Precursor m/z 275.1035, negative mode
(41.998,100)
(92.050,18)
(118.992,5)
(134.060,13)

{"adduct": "[M-H]-", "neutral_mass": "276.1110", "formula": "C14H16N2O4", "smiles": "N(CC1(C(=O)O)CC1)C(=O)c1ccc(NC(C)=O)cc1", "instrument": "Orbitrap ID-X", "collision_energy": "NCE 60%"}
